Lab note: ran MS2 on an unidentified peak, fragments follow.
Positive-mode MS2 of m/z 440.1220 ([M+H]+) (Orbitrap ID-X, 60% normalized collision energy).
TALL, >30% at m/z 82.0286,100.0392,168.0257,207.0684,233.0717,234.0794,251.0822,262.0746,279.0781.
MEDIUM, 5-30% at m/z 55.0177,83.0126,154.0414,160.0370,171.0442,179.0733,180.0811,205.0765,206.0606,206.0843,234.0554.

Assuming [M+H]+, what neutral mass results? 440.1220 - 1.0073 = 439.1147 Da.
Of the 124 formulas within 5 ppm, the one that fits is C23H16F3N3O3 (+0.8 ppm, RDBE 16).
Fragments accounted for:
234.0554 C15H8NO2+, loss of C8H9F3N2O
206.0843 C14H10N2+, loss of C9H7F3NO3
206.0606 C14H8NO+, loss of C9H9F3N2O2
205.0765 C14H9N2+, loss of C9H8F3NO3
171.0442 C11H7O2+, loss of C12H10F3N3O
168.0257 C8H4F2NO+, loss of C15H13FN2O2
160.0370 C7H5F3N+, loss of C16H12N2O3
These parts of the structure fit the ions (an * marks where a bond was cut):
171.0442 *Oc1ccc2c(C(*)=O)cccc2c1
160.0370 *Nc1cccc(C(F)(F)F)c1
Formula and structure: C23H16F3N3O3; O=C(Nc1cccc(C(F)(F)F)c1)c1cccc2cc(Oc3cc(CO)ncn3)ccc12
